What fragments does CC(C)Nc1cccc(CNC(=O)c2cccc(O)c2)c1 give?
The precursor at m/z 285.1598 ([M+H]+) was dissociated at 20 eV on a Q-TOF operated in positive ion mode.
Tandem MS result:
big peaks (above 30% of base peak)	106.066 [C7H8N+] 148.113 [C10H14N+] 243.113 [C14H15N2O2+]
mid-size peaks (5-30%)	121.029 [C7H5O2+] 285.161 [C17H21N2O2+]
small peaks (below 5%)	94.065 [C6H8N+] 136.112 [C9H14N+]
